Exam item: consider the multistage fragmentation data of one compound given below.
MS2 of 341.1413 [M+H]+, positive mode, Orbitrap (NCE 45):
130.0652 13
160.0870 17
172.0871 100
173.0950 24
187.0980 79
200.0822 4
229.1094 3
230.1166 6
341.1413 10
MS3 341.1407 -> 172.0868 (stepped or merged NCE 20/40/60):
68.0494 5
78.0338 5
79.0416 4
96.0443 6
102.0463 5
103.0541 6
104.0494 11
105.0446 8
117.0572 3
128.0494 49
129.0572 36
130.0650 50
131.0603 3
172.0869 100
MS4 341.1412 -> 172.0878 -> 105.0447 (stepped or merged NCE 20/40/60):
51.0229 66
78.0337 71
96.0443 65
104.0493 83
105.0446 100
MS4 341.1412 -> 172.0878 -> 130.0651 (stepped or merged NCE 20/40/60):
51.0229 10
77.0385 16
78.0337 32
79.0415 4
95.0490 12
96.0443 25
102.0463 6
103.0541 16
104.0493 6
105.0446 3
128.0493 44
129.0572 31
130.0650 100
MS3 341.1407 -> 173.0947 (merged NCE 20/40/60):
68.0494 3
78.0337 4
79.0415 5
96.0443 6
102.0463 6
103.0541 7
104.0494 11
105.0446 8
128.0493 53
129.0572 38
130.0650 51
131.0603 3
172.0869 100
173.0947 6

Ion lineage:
C18H18FN4O2+ -(C8H8FNO2)-> C10H10N3+
C18H18FN4O2+ -(C8H7FNO2)-> C10H11N3+
{"formula": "C18H17FN4O2", "smiles": "Cn1nc(-c2ccccn2)cc1CNC(=O)COc1ccccc1F"}
